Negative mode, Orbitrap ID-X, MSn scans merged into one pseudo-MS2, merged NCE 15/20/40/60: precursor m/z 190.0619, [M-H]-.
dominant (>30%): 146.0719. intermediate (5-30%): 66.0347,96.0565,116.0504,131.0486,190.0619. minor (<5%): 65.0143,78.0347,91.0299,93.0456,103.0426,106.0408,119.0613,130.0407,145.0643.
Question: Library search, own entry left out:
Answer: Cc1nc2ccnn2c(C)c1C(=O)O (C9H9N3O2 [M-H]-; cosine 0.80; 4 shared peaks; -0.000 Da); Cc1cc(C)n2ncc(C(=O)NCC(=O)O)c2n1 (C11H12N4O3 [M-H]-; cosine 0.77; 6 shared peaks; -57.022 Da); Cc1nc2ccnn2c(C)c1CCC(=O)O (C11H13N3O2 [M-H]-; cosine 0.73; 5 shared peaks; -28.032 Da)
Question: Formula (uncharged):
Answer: C9H9N3O2
Question: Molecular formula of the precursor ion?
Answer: C9H8N3O2-
Question: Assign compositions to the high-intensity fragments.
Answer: 146.0719 C8H8N3-; 131.0486 C7H5N3-
Question: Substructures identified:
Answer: carboxylic acid; pyrazole; pyrimidine
Question: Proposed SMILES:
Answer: Cc1cc2ncc(C(=O)O)c(C)n2n1
